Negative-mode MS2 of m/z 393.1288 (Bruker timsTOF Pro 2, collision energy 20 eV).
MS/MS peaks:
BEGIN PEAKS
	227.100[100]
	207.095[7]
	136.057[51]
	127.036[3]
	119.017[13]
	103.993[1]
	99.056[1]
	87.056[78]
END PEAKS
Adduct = [M+HCOO]-
Precursor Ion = C16H23F2N2O5S-
Formula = C15H22F2N2O3S
Rdbe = 5
Groups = urea, benzene ring, aryl fluoride
Smiles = CCN(C(=O)NCCc1cccc(F)c1F)C(C)CS(C)(=O)=O
